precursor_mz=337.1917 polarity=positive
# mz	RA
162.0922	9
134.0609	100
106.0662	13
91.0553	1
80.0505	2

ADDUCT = [M+H]+
FORMULA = C21H24N2O2
SMILES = O=C(NC1CCCOC1c1ccncc1)C1(Cc2ccccc2)CC1
INSTRUMENT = Bruker timsTOF Pro 2
COLLISION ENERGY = 60 eV
CCS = 176.7
